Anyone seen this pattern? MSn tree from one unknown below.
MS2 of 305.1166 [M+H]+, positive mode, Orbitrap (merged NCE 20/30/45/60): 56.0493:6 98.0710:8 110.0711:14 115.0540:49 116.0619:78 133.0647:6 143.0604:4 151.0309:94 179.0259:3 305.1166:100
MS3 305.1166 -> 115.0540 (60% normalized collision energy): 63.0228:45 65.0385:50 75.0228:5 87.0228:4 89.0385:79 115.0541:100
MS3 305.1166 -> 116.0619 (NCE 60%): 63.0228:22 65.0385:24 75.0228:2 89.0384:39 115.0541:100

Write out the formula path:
C15H18ClN4O+ -(C6H11ClN4O)-> C9H7+
C15H18ClN4O+ -(C6H10ClN4O)-> C9H8+
1. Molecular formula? C15H17ClN4O
2. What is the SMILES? c1cc(C2(C(=O)NCc3nnc(C)n3C)CC2)ccc1Cl
3. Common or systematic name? 1-(4-chlorophenyl)-N-[(4,5-dimethyl-4H-1,2,4-triazol-3-yl)methyl]cyclopropane-1-carboxamide
